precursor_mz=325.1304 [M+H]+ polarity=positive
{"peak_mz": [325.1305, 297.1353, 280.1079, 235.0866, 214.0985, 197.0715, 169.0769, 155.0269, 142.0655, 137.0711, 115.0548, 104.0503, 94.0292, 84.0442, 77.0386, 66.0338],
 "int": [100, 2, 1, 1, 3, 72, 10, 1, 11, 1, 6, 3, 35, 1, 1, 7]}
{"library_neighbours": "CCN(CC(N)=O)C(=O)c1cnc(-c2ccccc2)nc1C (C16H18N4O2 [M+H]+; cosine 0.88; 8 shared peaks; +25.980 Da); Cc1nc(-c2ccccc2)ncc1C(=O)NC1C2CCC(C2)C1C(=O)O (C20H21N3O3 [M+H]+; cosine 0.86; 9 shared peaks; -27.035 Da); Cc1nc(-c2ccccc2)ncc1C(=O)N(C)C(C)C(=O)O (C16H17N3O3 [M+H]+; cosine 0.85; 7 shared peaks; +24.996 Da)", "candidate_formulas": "C17H16N4O3 (+2.7 ppm), C17H16F4N2 (-5.7 ppm), C14H26ClO4P (-8.0 ppm), C22H16N2O (-9.7 ppm); 48 CHNOPSFCl formulas within 10 ppm", "formula": "C17H16N4O3", "smiles": "Cc1nc(-c2ccccc2)ncc1C(=O)NC1CCC(=O)NC1=O", "instrument": "Bruker timsTOF Pro 2", "collision_energy": "stepped 20/40/60 eV", "ccs": "182.6"}
